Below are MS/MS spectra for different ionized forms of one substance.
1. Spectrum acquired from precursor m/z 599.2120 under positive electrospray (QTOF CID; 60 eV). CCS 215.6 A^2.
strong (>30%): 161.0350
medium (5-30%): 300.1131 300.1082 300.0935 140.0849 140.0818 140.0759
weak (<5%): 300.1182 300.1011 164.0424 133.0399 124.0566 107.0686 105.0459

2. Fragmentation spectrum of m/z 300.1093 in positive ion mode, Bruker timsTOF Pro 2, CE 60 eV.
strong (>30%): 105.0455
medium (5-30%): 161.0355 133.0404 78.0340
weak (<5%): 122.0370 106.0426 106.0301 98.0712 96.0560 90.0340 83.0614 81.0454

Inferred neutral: 299.1024 from 599.2120 as [2M+H]+, 299.1020 from 300.1093 as [M+H]+
Q: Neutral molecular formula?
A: C14H13N5O3
Q: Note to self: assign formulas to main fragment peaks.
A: from the [M+H]+ precursor, 133.0404 C7H5N2O+; 105.0455 C6H5N2+; 96.0560 C4H6N3+; 78.0340 C5H4N+
Q: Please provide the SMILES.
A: O=C1CCC(c2noc(-c3cccc4[nH]c(=O)[nH]c34)n2)CN1
